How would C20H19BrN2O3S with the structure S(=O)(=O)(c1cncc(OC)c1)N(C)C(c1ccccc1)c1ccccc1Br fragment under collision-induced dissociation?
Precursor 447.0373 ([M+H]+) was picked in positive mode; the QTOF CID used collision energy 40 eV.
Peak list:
109.0529 (59, C6H7NO+), 137.0712 (6), 138.0791 (4), 165.0698 (18, C13H9+), 166.0781 (100, C13H10+), 174.0224 (11, C6H8NO3S+), 194.0965 (6, C14H12N+), 201.0329 (63, C7H9N2O3S+), 244.9967 (62, C13H10Br+), 274.0231 (17, C14H13BrN+)
